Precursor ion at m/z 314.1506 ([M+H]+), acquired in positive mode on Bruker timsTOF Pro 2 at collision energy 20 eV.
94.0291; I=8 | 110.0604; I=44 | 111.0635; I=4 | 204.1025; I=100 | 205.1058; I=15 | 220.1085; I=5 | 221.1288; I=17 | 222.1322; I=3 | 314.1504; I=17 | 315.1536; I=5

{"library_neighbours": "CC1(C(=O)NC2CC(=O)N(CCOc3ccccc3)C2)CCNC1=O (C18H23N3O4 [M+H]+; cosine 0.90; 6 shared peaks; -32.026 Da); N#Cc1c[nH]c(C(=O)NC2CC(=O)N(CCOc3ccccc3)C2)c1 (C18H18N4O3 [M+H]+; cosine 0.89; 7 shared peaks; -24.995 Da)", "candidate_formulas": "C12H22F3N3OS (-0.8 ppm), C11H25Cl2N5O (-0.9 ppm), C17H19N3O3 (+2.2 ppm), C13H25ClFNO4 (-7.3 ppm); 35 CHNOPSFCl formulas within 10 ppm", "formula": "C17H19N3O3", "fragments": "221.1288 C12H17N2O2+, 204.1025 C12H14NO2+, 110.0604 C6H8NO+", "smiles": "O=C(NC1CC(=O)N(CCOc2ccccc2)C1)c1ccc[nH]1"}
